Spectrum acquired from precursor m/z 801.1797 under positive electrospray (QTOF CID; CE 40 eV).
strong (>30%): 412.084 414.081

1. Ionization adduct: [2M+Na]+
2. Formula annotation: C19H17ClFN3O3
